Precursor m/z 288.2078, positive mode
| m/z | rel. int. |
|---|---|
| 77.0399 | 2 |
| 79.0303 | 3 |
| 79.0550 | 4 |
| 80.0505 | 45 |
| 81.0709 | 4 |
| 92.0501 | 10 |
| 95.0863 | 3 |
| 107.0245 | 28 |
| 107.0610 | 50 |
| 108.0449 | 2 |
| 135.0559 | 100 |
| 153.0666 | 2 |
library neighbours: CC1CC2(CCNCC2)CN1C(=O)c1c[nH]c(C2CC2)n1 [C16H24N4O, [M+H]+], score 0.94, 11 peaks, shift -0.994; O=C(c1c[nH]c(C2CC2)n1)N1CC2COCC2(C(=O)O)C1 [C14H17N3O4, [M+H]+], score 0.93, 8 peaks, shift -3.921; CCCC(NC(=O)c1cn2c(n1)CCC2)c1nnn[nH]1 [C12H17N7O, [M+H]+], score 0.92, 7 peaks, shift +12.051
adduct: [M+H]+
formula: C17H25N3O
precursor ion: C17H26N3O+
fragments: 135.0559 C7H7N2O+; 107.0610 C6H7N2+; 80.0505 C5H6N+
smiles: CC(C)C1N(C(=O)c2c[nH]c(C3CC3)n2)CC12CCCC2
instrument: Bruker timsTOF Pro 2
collision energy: 60 eV
ccs: 175.3
